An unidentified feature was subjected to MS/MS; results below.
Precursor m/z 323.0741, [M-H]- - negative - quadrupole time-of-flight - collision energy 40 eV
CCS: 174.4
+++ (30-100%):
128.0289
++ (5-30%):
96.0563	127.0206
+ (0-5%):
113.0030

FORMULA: C14H17ClN4OS
GROUPS: amide; thioether; benzene ring; aryl chloride
SMILES: c1(Cl)cc(C)cc(C)c1NC(=O)CSc1nnc(C)n1C
